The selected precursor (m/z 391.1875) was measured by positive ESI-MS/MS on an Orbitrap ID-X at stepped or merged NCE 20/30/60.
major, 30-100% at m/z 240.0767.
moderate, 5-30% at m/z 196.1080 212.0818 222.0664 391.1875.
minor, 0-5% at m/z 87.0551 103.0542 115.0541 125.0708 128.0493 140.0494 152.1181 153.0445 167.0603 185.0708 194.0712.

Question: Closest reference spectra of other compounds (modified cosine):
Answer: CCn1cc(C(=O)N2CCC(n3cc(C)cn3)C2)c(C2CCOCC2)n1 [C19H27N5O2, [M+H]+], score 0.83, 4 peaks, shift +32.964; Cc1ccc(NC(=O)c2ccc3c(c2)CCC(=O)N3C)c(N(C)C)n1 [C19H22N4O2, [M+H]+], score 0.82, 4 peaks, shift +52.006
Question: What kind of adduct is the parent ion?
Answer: [M+H]+
Question: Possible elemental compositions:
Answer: C21H22N6O2 (-0.5 ppm), C16H23ClN10 (+1.7 ppm), C16H25F3N6S (-2.9 ppm), C15H28Cl2N8 (-3.0 ppm); 56 CHNOPSFCl formulas within 5 ppm
Question: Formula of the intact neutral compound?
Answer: C21H22N6O2
Question: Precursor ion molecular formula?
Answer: C21H23N6O2+
Question: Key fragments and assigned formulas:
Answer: 222.0664 C13H8N3O+; 212.0818 C12H10N3O+; 196.1080 C9H14N3O2+
Question: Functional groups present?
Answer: amide, urea, benzene ring, piperidine, pyrazole, pyrimidine
Question: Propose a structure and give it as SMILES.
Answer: O=C(c1cnn2c(-c3ccccc3)ccnc12)N1CCC(N2CCNC2=O)CC1
